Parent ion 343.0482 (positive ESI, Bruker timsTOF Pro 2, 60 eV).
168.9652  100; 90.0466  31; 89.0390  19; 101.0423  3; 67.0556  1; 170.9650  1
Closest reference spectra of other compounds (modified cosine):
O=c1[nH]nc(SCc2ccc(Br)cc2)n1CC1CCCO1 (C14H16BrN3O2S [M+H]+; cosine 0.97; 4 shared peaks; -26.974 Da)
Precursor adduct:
[M+H]+
MONOISOTOPIC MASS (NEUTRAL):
342.0401
Molecular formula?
C14H19BrN2OS
Write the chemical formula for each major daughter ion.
168.9652 C7H6Br+, 90.0466 C7H6+, 89.0390 C7H5+
Which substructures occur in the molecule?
amide, tertiary amine, thioether, benzene ring, aryl bromide
Proposed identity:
2-{[(3-bromophenyl)methyl](thian-4-yl)amino}acetamide
Structure, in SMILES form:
S1CCC(N(CC(N)=O)Cc2cccc(Br)c2)CC1
